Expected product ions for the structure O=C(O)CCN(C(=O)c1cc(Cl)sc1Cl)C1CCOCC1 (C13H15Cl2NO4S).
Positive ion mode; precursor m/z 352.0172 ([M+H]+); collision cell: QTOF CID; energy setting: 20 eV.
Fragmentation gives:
83.050 / 4
85.066 / 9
114.092 / 11
178.912 / 43
207.939 / 20
209.955 / 5
249.949 / 100
267.960 / 43
291.996 / 4
334.007 / 15
352.018 / 6
